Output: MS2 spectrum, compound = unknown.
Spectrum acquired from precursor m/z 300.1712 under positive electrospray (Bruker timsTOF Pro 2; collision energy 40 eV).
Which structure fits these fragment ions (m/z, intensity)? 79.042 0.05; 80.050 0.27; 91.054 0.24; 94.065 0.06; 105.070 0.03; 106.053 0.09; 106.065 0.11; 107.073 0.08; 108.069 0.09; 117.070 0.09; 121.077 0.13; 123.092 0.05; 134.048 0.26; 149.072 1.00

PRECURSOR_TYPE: [M+H]+
Which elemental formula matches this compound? C17H21N3O2
Annotation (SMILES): CC(NC(=O)NC(CO)Cc1ccccc1)c1ccncc1
